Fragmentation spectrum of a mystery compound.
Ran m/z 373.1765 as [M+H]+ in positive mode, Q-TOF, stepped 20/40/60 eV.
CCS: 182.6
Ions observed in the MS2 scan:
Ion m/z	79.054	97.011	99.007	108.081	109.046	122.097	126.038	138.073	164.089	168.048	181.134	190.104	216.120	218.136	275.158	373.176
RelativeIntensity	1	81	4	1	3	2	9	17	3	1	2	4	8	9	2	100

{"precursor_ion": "C18H27F2N2O2S+", "formula": "C18H26F2N2O2S", "name": "N-{6-[2-(2,2-difluoroethoxy)ethyl]-6-azaspiro[2.5]octan-1-yl}-N-[(thiophen-3-yl)methyl]acetamide", "smiles": "CC(=O)N(Cc1ccsc1)C1CC12CCN(CCOCC(F)F)CC2"}
